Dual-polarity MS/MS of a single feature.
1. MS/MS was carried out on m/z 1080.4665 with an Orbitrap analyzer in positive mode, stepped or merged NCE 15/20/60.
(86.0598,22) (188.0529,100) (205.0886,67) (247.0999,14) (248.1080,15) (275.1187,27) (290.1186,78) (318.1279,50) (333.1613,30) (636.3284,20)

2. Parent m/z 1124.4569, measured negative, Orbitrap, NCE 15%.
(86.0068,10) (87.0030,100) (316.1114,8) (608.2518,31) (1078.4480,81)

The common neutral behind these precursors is 1079.4592 from 1080.4665 as [M+H]+; 1079.4587 from 1124.4569 as [M+HCOO]-.
FORMULA	C57H70ClN7O10S
FRAGMENTS	from the [M+HCOO]- precursor, 1078.4480 C57H69ClN7O10S-
SMILES	CC(=O)N1c2ccc(-c3ccc(C(=O)NCCOCCOCCOCCOCC(=O)NC(C(=O)N4CC(O)CC4C(=O)NCc4ccc(-c5scnc5C)cc4)C(C)(C)C)cc3)cc2C(Nc2ccc(Cl)cc2)CC1C
NAME	MZP-55
